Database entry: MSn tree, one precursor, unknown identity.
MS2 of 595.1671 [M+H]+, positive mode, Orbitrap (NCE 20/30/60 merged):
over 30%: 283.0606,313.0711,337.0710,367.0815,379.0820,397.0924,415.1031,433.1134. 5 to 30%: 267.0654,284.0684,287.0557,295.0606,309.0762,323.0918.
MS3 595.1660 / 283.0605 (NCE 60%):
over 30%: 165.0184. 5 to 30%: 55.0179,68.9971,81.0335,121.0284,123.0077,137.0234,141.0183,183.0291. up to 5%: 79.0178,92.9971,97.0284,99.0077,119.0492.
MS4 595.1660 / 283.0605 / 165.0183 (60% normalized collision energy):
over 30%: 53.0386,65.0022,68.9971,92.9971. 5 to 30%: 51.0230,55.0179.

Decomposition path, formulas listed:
C27H31O15+, minus C11H20O10 gives C16H11O5+
Q: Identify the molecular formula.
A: C27H30O15
Q: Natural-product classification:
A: Shikimates and Phenylpropanoids > Flavonoids
Q: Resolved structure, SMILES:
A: O=c1cc(-c2ccc(O)cc2)oc2c(C3OC(CO)C(O)C(O)C3OC3OC(CO)C(O)C(O)C3O)c(O)cc(O)c12
